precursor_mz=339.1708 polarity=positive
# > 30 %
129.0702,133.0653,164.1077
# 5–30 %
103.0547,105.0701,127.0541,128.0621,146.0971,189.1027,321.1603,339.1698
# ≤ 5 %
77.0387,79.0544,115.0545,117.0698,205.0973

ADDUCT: [M+H]+
NEUTRAL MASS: 338.1630
FORMULA: C20H22N2O3
PRECURSOR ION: C20H23N2O3+
GROUPS: phenol; alcohol; urea; benzene ring
SMILES: O=C(NCC1(O)Cc2ccccc2C1)NC1CCc2c(O)cccc21
INSTRUMENT: Bruker timsTOF Pro 2
COLLISION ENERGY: stepped 20/40/60 eV
CCS: 182.7
